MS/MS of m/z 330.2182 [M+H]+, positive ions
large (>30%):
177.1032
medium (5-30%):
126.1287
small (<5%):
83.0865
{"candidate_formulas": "C19H27N3O2 (+1.8 ppm), C14H28ClN7 (+4.4 ppm), C13H29F2N3O4 (-5.1 ppm), C12H24FN9O (+6.5 ppm), C16H31N3O2S (-8.4 ppm); 20 CHNOPSFCl formulas within 10 ppm", "formula": "C19H27N3O2", "smiles": "CN(CC(=O)Nc1cccc(N2CCCC2=O)c1)C1CCCCC1", "instrument": "Bruker timsTOF Pro 2", "collision_energy": "40 eV", "ccs": "180.9"}
